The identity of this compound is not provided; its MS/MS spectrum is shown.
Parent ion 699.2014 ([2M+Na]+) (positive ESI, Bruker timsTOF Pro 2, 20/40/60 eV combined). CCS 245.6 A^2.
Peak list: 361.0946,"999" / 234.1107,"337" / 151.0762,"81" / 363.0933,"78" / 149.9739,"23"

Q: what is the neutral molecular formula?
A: C14H18N4O4S
Q: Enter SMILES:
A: C(CO)N(Cc1ccc(OC)cc1OC)C(=O)Nc1nncs1
